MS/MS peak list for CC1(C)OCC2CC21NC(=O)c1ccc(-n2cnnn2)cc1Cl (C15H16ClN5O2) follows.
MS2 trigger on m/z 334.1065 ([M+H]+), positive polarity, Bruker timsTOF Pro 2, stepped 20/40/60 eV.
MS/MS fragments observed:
abundant (30-100%) | 179.001
less abundant (5-30%) | 109.065 110.074 111.077 123.994 151.003 151.006 155.019 334.104
CCS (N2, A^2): 191.4
